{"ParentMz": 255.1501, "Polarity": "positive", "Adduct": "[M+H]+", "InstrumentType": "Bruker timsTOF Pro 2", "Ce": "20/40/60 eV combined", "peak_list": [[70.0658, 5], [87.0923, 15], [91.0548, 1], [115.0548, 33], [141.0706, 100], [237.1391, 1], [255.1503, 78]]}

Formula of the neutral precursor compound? C16H18N2O
What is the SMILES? O=C(Cc1cccc2ccccc12)NC1CCNC1
